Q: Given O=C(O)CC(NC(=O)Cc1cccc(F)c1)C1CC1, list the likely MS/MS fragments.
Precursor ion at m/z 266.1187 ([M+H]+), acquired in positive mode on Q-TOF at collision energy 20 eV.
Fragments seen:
[70.066,5] C4H8N+
[71.050,9] C4H7O+
[95.050,29]
[109.046,28] C7H6F+
[112.077,19] C6H10NO+
[113.060,23] C6H9O2+
[130.087,15] C6H12NO2+
[154.067,100] C8H9FNO+
[206.099,51] C12H13FNO+
[220.114,3] C13H15FNO+
[248.109,11] C14H15FNO2+
[266.120,20] C14H17FNO3+
CCS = 157.6
